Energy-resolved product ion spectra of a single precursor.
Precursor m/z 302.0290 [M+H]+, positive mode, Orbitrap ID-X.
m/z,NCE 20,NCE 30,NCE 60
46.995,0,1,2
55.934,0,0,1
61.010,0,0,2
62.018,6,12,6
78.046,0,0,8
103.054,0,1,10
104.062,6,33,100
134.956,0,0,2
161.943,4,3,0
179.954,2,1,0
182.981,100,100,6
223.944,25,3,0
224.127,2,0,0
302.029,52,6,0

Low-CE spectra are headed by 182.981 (C8H8Br+); high-CE spectra are headed by 104.062 (C8H8+).
fragments: 182.981 C8H8Br+; 104.062 C8H8+
formula: C14H12BrN3
smiles: N#Cc1cccnc1NCCc1ccc(Br)cc1
